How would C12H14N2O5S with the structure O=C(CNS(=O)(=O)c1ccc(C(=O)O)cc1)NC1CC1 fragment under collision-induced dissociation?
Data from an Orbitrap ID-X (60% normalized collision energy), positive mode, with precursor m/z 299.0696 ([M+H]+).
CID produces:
41.0385 5 C3H5+
58.0649 100 C3H8N+
61.0104 5
65.0383 63
95.0487 5 C6H7O+
121.0281 16 C7H5O2+
139.0387 13
149.0342 19
